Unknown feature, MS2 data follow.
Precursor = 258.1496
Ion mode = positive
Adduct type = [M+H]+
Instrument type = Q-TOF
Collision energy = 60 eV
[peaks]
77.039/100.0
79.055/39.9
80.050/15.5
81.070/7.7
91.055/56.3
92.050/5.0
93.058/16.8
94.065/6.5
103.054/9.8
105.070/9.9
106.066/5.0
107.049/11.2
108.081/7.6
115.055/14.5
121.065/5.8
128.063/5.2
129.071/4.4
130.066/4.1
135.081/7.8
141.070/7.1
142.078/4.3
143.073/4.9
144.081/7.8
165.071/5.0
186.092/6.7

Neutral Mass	257.1416
Precursor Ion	C16H20NO2+
Formula	C16H19NO2
Groups	benzene ring
Smiles	Cc1cc(C)cc(OCc2noc3c2CCCC3)c1
